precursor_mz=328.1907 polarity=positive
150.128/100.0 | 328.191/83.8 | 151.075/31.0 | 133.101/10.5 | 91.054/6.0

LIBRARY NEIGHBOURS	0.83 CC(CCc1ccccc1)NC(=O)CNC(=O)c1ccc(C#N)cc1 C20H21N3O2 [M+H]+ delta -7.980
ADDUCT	[M+H]+
FORMULA	C20H25NO3
PRECURSOR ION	C20H26NO3+
FRAGMENTS	151.075 C9H11O2+; 150.128 C10H16N+; 133.101 C10H13+; 91.054 C7H7+
RDBE	9
SMILES	COc1ccc(CC(=O)NCCCCc2ccccc2)cc1OC
INSTRUMENT	Orbitrap ID-X
COLLISION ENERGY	20% (normalized)
